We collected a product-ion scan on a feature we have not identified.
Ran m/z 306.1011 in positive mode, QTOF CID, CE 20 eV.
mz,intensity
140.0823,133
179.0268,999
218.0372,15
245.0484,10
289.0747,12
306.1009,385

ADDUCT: [M+H]+
NEUTRAL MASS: 305.0931
PRECURSOR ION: C15H17ClN3O2+
FORMULA: C15H16ClN3O2
RDBE: 9
SMILES: OCCn1cc(NCC2=Cc3cc(Cl)ccc3OC2)cn1
